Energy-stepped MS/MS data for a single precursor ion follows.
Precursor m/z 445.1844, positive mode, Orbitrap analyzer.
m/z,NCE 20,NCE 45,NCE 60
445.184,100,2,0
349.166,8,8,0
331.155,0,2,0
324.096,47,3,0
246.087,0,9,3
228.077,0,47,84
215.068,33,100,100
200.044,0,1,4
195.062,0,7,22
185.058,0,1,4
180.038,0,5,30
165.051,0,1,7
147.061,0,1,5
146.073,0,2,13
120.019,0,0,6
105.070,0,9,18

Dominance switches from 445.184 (C23H24F3N4O2+) to 215.068 (C11H10F3O+) across the collision energy range.
1. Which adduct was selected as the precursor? [M+H]+
2. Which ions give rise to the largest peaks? 324.096 C15H13F3N3O2+, 228.077 C12H10N3O2+, 215.068 C11H10F3O+, 195.062 C11H9F2O+, 105.070 C8H9+
3. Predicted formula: C23H23F3N4O2
4. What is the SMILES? COc1ccc(C2CC(C(F)(F)F)n3ncc(C(=O)NCCc4ccccc4)c3N2)cc1
